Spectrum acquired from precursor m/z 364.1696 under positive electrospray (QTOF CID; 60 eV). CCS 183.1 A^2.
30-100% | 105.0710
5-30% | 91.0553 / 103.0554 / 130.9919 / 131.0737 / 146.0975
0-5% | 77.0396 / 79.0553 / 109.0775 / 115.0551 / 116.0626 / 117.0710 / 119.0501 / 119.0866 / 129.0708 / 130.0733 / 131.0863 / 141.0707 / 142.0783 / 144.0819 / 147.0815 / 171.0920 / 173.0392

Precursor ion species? [M+H]+
Identify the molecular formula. C18H25N3O3S
Identify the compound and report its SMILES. Cc1ccc(C2OCCCC2NS(=O)(=O)c2cn(C(C)C)cn2)cc1
